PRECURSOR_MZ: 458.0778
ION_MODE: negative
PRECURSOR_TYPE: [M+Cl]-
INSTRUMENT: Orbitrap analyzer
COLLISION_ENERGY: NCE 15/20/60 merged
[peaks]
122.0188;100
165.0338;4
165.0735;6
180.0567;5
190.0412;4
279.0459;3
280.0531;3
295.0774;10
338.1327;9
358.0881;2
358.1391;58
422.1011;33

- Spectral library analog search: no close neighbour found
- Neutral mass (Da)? 423.1087
- Identify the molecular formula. C19H22FN3O3S2
- Exercise: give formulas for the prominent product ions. 422.1011 C19H21FN3O3S2-; 358.1391 C19H21FN3OS-
- What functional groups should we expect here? amide; aniline nitrogen; sulfonamide; thioether; benzene ring; aryl fluoride
- Molecular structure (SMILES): CC(C)Sc1ccc(CC(=O)Nc2cc3c(cc2F)N(C)S(=O)(=O)N3C)cc1
